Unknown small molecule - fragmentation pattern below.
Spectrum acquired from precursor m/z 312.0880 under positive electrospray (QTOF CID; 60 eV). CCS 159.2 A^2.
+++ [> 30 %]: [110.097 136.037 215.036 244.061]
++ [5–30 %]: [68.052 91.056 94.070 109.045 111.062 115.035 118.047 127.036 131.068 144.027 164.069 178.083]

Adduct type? [M+H]+
Mass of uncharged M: 311.0803
Deduce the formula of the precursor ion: C12H17F3NO3S+
Peak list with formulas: 244.061 C8H13F3NO2S+, 215.036 C7H10F3O2S+, 136.037 C5H5F3N+
Any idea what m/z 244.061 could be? C8H13F3NO2S+
Precursor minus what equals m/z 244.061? C4H4O
What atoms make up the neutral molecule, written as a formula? C12H16F3NO3S
Hydrogen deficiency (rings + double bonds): 4
What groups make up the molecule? amide; sulfone; pyrrolidine; trifluoromethyl
What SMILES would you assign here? O=S1(=O)CCCC2(C(F)(F)F)CN(C(=O)C3CC3)CC21
